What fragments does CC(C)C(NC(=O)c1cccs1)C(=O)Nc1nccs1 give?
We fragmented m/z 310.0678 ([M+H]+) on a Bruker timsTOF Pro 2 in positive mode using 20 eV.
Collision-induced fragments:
strong (>30%): 101.0172 182.0640
medium (5-30%): 110.9900 184.0610 210.0590
